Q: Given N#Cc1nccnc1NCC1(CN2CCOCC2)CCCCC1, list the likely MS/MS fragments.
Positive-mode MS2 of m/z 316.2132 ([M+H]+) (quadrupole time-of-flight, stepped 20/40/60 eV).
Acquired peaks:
316.214 (100), 229.145 (12), 196.170 (8), 133.051 (54), 121.051 (8), 100.076 (13), 88.076 (8), 79.029 (13)
Collision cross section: 173.8
